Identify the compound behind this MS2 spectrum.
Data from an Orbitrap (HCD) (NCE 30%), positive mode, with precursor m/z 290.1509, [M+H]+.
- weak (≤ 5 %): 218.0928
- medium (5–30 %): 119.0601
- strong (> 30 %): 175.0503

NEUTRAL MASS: 289.1426
FORMULA: C15H19N3O3
GROUPS: amide, furan, pyrazole
SMILES: CC1CCOCCN1C(=O)c1ccc(-c2cnn(C)c2)o1
